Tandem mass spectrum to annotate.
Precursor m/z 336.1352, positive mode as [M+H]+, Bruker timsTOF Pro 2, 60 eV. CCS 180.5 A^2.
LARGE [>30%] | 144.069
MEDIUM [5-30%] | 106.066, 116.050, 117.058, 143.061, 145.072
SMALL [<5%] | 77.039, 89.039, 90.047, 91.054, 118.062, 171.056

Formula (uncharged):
C19H17N3O3
Which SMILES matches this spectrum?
O=C(O)CCc1ccc(NC(=O)c2ccc(-n3ccnc3)cc2)cc1
